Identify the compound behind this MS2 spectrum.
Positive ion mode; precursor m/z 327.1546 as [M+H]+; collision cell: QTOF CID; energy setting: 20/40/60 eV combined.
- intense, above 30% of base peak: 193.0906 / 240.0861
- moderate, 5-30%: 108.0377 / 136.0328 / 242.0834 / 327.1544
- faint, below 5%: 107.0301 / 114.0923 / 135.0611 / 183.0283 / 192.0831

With [M+H]+ as the ion type, we get M = 327.1546 - 1.0073 = 326.1473.
The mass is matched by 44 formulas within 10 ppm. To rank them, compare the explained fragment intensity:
C13H24F2N2O3S -0.8 ppm, 98%
C16H23FN2O2S +2.7 ppm, 98%
C13H21F3N2O4 +6.1 ppm, 98%
C11H18F4N6O -1.5 ppm, 97%
C9H20F2N8OS +7.5 ppm, 96%
C16H23FN2O2S or C13H21F3N2O4? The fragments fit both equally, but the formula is C16H23FN2O2S (+2.7 ppm, RDBE 6).
Reading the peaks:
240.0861 C12H15FNOS+, loss of morpholine (C4H9NO)
193.0906 C11H12FNO+, loss of C5H12NOS
183.0283 C9H8FOS+, loss of C7H16N2O
136.0328 C8H5FO+, loss of C8H19N2OS
108.0377 C7H5F+, loss of C9H19N2O2S
107.0301 C7H4F+, loss of C9H20N2O2S
Suggested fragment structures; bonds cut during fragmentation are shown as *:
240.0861 *CCN(C)C(=O)c1ccc(F)c(CSC)c1
193.0906 *CCN(C)C(=O)c1ccc(F)c(C*)c1
183.0283 *C(=O)c1ccc(F)c(CSC)c1
136.0328 *Cc1cc(C(*)=O)ccc1F
Record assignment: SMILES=O=C(c1ccc(F)c(CSC)c1)N(C)CCN1CCOCC1; formula=C16H23FN2O2S
